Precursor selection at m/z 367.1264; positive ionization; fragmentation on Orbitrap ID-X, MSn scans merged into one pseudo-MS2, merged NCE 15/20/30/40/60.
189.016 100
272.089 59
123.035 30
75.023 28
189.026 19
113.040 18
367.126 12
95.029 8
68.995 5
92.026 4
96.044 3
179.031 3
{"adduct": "[M+H]+", "neutral_mass": "366.1191", "candidate_formulas": "C18H17F3N2O3 (0.0 ppm), C21H19FN2OS (-3.0 ppm), C10H24FN2O9P (-3.3 ppm), C13H21ClF2N6S (-3.8 ppm); 62 CHNOPSFCl formulas within 5 ppm", "formula": "C18H17F3N2O3", "fragments": "272.089 C13H13F3NO2+, 189.016 C8H4F3O2+, 75.023 C6H3+", "name": "4-({1-[4-(trifluoromethoxy)benzoyl]piperidin-3-yl}oxy)pyridine", "smiles": "O=C(c1ccc(OC(F)(F)F)cc1)N1CCCC(Oc2ccncc2)C1"}
